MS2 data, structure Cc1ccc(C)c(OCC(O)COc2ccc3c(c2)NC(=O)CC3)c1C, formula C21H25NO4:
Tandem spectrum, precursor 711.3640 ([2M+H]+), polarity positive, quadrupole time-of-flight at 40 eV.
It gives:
{"mz": [137.097,149.097,164.071,175.113,176.071,202.087,220.098,356.187],
 "relInt": [5,9,4,24,2,100,18,83],
 "ann": ["C9H13O+","C10H13O+","C9H10NO2+","C12H15O+","C10H10NO2+","C12H12NO2+","C12H14NO3+","C21H26NO4+"]}
